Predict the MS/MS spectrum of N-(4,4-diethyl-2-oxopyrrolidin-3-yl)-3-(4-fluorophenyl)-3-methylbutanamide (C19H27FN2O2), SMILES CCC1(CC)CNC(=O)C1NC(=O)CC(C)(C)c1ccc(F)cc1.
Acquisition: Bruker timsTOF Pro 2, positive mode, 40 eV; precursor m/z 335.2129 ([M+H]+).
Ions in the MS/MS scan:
# high (over 30%)
100.1122 137.0768
# mid (5 to 30%)
109.0452 140.1075 157.1342
# low (up to 5%)
97.1015 129.1390 139.1234
